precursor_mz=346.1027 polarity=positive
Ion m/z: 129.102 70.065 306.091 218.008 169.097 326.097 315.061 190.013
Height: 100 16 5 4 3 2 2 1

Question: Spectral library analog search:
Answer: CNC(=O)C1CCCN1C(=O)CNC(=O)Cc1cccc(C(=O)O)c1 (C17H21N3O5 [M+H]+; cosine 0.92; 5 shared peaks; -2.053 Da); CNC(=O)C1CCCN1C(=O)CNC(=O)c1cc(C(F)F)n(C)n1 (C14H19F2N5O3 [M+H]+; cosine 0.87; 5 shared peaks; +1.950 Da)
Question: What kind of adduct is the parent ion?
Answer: [M+H]+
Question: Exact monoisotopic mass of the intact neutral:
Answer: 345.0959
Question: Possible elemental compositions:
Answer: C12H19F4N3S2 (-0.7 ppm), C14H17F2N3O3S (-1.3 ppm), C10H24N3O4PS2 (+2.4 ppm); 37 CHNOPSFCl formulas within 5 ppm
Question: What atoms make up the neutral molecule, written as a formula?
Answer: C14H17F2N3O3S
Question: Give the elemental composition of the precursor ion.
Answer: C14H18F2N3O3S+
Question: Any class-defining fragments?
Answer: 70.065 = pyrrolinium (proline/pyrrolidine immonium)
Question: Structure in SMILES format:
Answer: CNC(=O)C1CCCN1C(=O)CNC(=O)c1ccsc1C(F)F
Question: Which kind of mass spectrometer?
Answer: Orbitrap ID-X
Question: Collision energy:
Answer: 15% (normalized)
